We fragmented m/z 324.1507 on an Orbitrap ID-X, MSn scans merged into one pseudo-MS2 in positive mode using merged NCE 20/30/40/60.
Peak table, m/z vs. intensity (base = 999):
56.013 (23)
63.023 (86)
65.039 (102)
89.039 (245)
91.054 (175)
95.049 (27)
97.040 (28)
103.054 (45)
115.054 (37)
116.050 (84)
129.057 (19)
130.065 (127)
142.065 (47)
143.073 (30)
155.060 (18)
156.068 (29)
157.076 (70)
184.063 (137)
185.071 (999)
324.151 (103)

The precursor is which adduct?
[M+H]+
Exact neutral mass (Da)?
323.1434
Which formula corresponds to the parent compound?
C19H18FN3O
What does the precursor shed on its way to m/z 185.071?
C8H10FN
DBE:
12
What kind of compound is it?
Ethers
Best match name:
2-(2-fluorophenyl)-N-[3-(pyrimidin-2-yloxy)benzyl]ethanamine
Compound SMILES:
Fc1ccccc1CCNCc1cccc(Oc2ncccn2)c1
